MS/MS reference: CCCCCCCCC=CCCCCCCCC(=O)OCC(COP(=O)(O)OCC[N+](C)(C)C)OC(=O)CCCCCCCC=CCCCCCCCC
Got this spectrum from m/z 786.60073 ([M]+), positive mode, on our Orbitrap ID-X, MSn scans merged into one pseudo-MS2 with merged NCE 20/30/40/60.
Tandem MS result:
* 184.07339	100 "C5H15NO4P+"
* 124.99974	51 "C2H6O4P+"
* 104.10688	3 "C5H14NO+"
* 98.98411	48 "H4O4P+"
* 86.09629	52 "C5H12N+"
* 71.07284	28 "C4H9N+"
* 62.96300	2 "O2P+"
* 60.08067	9 "C3H10N+"
* 58.06510	5 "C3H8N+"
* 56.04941	5 "C3H6N+"
* 45.03351	20 "C2H5O+"
